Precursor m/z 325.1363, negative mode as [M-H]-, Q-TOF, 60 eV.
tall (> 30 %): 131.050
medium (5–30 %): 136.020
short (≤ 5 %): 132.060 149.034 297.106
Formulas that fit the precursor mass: C20H23O2P (0.0 ppm), C19H19FN2O2 (+1.6 ppm), C12H27N2O4PS (+2.0 ppm), C9H17F3N8O2 (+2.8 ppm), C15H25ClF2O3 (-7.5 ppm); 42 CHNOPSFCl formulas within 10 ppm
Formula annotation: C19H19FN2O2
Which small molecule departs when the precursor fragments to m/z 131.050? C10H11FN2O
Can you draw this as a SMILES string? Cc1cccc(C2(C(=O)Nc3ccc(F)c(C(N)=O)c3)CCC2)c1
